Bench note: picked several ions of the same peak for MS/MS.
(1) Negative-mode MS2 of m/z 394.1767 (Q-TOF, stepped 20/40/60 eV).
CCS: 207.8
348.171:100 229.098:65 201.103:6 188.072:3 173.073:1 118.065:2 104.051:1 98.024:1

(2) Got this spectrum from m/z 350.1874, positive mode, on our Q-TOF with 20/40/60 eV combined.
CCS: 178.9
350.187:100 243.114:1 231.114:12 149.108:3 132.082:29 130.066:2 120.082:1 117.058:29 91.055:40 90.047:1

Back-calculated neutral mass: 349.1785 from 394.1767 as [M+HCOO]-; 349.1801 from 350.1874 as [M+H]+.
Question: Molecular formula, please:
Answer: C21H23N3O2
Question: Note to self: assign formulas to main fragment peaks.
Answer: from the [M+H]+ precursor, 231.114 C13H15N2O2+; 132.082 C9H10N+; 117.058 C8H7N+; 91.055 C7H7+
Question: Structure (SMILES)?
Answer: O=C(NCC1(c2ccccn2)CC1)C1CC(=O)N(Cc2ccccc2)C1
